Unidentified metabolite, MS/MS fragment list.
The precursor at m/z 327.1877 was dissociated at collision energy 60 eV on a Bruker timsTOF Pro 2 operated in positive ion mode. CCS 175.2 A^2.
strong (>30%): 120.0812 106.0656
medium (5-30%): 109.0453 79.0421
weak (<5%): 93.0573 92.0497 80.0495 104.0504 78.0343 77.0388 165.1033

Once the [M+H]+ adduct is accounted for, M = 327.1877 - 1.0073 = 326.1804 Da.
formula_candidates=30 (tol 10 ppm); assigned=C20H23FN2O; error=+3.0 ppm; rdbe=10
Formulas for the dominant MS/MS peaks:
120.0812 C8H10N+, loss of C12H14FNO
109.0453 C7H6F+, loss of C13H18N2O; fluorobenzyl
106.0656 C7H8N+, loss of C13H16FNO
93.0573 C6H7N+, loss of C14H17FNO
92.0497 C6H6N+, loss of C14H18FNO
79.0421 C5H5N+, loss of C15H19FNO
Explained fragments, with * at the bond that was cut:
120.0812 *C(C)(C)c1cccnc1
109.0453 *Cc1ccc(F)cc1
79.0421 *c1cccnc1
The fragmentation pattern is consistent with CC(C)(C(=O)NCC1(Cc2ccc(F)cc2)CC1)c1cccnc1, formula C20H23FN2O.
